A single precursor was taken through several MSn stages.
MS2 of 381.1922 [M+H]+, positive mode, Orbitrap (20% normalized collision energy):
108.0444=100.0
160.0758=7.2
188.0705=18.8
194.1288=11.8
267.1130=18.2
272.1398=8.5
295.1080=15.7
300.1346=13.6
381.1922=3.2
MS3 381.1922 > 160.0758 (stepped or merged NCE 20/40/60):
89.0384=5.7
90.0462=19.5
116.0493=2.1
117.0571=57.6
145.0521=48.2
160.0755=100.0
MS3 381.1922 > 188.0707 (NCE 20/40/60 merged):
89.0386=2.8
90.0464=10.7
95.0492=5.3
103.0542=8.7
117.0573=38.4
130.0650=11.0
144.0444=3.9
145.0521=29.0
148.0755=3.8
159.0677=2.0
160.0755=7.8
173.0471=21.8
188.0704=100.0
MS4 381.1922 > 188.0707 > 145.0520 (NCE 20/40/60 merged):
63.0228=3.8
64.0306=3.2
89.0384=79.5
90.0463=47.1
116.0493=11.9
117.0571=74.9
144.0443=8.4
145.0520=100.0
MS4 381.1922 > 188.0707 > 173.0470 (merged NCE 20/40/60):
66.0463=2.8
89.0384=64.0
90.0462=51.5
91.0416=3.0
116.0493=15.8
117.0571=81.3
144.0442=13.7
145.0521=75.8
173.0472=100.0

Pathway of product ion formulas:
C21H25N4O3+ -(C11H15N3O2)-> C10H10NO+
C21H25N4O3+ -(C10H15N3O)-> C11H10NO2+ -(C2H3O)-> C9H7NO+
C21H25N4O3+ -(C10H15N3O)-> C11H10NO2+ -(CH3)-> C10H7NO2+
Q: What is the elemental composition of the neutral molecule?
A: C21H24N4O3
Q: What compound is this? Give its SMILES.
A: COc1ccc2[nH]cc(CC(=O)N3CCN(C(=O)c4cccn4C)CC3)c2c1
